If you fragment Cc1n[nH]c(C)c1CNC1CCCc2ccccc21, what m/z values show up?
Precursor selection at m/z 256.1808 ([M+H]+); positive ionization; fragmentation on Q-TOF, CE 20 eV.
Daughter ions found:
"ProductMz","RelativeIntensity"
"256.181","0.08"
"131.086","0.94"
"126.103","0.41"
"109.076","1.00"
"91.055","0.02"
